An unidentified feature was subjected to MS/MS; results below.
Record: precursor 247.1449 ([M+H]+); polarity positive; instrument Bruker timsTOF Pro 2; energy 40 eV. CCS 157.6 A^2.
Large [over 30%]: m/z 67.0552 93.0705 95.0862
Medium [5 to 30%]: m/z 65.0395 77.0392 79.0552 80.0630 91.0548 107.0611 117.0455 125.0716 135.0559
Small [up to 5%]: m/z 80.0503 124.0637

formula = C14H18N2O2
groups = amide, phenol, pyridine
smiles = C=CCC1(C(=O)Nc2ccc(C)nc2O)CCC1
